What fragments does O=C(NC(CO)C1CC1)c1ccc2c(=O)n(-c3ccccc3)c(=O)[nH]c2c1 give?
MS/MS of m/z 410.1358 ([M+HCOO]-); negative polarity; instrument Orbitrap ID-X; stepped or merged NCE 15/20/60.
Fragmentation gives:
M/Z	Abund	label
41.998	179	CNO-
118.029	70
126.055	32	C6H8NO2-
202.087	96
237.066	296	C14H9N2O2-
245.092	23
364.130	999	C20H18N3O4-
